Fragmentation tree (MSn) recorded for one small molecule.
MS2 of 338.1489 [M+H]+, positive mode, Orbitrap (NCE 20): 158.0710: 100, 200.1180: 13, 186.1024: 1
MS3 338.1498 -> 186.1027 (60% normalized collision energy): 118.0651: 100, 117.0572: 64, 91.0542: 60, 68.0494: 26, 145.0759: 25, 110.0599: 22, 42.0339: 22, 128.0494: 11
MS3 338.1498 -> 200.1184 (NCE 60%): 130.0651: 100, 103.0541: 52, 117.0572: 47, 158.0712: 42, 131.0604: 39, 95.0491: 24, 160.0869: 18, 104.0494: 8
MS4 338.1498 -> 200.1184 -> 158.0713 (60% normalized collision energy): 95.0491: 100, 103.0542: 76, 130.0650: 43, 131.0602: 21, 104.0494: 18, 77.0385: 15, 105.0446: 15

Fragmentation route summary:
C19H20N3O3+ -(C8H8O3)-> C11H12N3+
C19H20N3O3+ -(C7H6O3)-> C12H14N3+ -(C3H6)-> C9H8N3+
Empirical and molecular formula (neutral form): C19H19N3O3. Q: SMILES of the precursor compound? c1(-c2ccnn2C(C)C)ncccc1COc1cccc(O)c1C=O. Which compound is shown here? Voxelotor.
